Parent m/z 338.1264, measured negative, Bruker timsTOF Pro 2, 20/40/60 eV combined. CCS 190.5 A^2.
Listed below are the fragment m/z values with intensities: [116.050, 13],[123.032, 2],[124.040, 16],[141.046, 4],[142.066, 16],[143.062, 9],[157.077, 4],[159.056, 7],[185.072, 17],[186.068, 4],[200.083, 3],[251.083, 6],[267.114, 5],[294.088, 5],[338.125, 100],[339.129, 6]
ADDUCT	[M-H]-
NEUTRAL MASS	339.1331
FORMULA	C17H17N5O3
SMILES	O=C(N)c1cn(-c2ccc(C(C)NC(=O)c3ccoc3C)cc2)nn1
NAME	1-(4-{1-[(2-methylfuran-3-yl)formamido]ethyl}phenyl)-1H-1,2,3-triazole-4-carboxamide
